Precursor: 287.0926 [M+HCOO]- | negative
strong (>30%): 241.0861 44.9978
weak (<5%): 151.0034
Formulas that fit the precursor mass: C15H14O3 (+0.4 ppm), C10H17F3OS (-3.4 ppm), C9H15N4O2P (+4.7 ppm); 12 CHNOPSFCl formulas within 5 ppm. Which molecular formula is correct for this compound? C15H14O3. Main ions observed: 241.0861 C15H13O3-. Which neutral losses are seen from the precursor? CH2O2 (formic acid from the adduct) to 241.0861. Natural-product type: Shikimates and Phenylpropanoids; Stilbenoids. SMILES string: COc1cc(O)cc(C=Cc2cccc(O)c2)c1. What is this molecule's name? Thunalbene. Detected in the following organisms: Pholidota chinensis. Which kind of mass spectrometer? Orbitrap ID-X. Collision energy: NCE 20.
